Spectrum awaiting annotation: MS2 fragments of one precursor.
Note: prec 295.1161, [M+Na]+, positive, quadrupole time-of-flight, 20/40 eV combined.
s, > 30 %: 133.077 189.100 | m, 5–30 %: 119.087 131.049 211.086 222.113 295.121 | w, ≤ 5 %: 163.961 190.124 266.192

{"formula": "C14H16N4O2", "smiles": "C1C(C)C(=O)Nc2ccccc2N1Cc1noc(C)n1"}
